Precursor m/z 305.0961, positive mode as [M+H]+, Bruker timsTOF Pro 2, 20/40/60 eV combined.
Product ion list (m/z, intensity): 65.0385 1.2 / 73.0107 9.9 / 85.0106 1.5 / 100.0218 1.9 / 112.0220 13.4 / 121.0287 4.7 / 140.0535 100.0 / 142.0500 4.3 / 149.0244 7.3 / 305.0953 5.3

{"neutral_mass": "304.0882", "precursor_ion": "C15H17N2O3S+", "fragments": "149.0244 C8H5O3+, 140.0535 C7H10NS+, 121.0287 C7H5O2+, 112.0220 C5H6NS+", "formula": "C15H16N2O3S", "rdbe": "9", "groups": "carboxylic acid; amide; benzene ring; thiazole", "name": "3-{[1-(5-methyl-1,3-thiazol-2-yl)propyl]carbamoyl}benzoic acid", "smiles": "CCC(NC(=O)c1cccc(C(=O)O)c1)c1ncc(C)s1"}
